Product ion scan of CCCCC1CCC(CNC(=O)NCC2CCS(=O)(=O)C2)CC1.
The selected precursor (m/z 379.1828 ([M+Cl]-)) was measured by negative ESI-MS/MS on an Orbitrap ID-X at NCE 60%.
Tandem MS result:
strong (>30%): 44.9979 63.9620 146.9606 183.0121
